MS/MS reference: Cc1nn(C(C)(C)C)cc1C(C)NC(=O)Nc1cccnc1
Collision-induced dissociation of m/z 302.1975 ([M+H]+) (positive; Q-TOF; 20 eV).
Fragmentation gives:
| m/z | rel. int. | ion |
|---|---|---|
| 246.1352 | 999 | C12H16N5O+ |
| 121.0400 | 331 | C6H5N2O+ |
| 109.0763 | 296 | C6H9N2+ |
| 164.0821 | 258 | C8H10N3O+ |
| 138.0666 | 194 | C6H8N3O+ |
| 126.1029 | 86 | C6H12N3+ |
| 302.1978 | 47 | C16H24N5O+ |
| 95.0610 | 39 | C5H7N2+ |
| 165.1388 | 21 | C10H17N2+ |
Ion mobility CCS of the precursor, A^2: 177.7
